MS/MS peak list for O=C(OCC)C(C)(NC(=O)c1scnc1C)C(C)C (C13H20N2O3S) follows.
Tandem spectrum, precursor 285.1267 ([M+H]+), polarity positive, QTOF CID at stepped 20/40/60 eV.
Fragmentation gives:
70.9944	14
98.0060	19 [C4H4NS+]
100.0217	7 [C4H6NS+]
126.0010	100 [C5H4NOS+]
211.0907	54 [C10H15N2OS+]
213.0853	3
239.0849	5 [C11H15N2O2S+]
285.1260	11 [C13H21N2O3S+]
